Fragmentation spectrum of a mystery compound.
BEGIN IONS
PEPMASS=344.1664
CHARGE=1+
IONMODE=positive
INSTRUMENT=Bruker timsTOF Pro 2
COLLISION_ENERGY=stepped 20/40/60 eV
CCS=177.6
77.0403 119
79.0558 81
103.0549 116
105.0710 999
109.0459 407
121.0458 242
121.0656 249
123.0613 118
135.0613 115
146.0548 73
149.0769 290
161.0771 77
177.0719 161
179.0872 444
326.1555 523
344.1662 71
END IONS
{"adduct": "[M+H]+", "diagnostic_ions": "109.0459 = fluorobenzyl", "formula": "C20H22FNO3", "smiles": "O=C(NCc1cccc(CO)c1)C1(c2ccc(F)cc2)CCOCC1"}
